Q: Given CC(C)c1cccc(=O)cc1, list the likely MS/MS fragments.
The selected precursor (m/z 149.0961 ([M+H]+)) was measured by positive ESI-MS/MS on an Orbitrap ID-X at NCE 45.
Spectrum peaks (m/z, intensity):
big peaks: 55.054; 107.049 [C7H7O+]; 133.065 [C9H9O+]. mid-size peaks: 79.054 [C6H7+]; 91.054 [C7H7+]; 95.049; 105.070 [C8H9+]; 117.070 [C9H9+]; 121.065 [C8H9O+]; 134.073 [C9H10O+]; 149.096 [C10H13O+]. small peaks: 93.070 [C7H9+].
